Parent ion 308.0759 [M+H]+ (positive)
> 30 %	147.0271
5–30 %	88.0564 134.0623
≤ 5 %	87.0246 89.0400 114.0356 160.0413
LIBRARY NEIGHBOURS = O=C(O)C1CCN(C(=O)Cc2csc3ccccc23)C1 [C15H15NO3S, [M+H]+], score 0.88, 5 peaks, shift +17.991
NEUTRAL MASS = 307.0678
CANDIDATE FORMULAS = C15H14FNO3S (+2.5 ppm), C11H14FNO8 (-5.6 ppm), C10H9N7O5 (+6.9 ppm); 58 CHNOPSFCl formulas within 10 ppm
FORMULA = C15H14FNO3S
GROUPS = carboxylic acid, amide, benzene ring, pyrrolidine, thiophene
SMILES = C1CN(C(=O)Cc2csc3ccccc23)CC1(F)C(=O)O
INSTRUMENT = Bruker timsTOF Pro 2
COLLISION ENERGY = 40 eV
CCS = 169.9
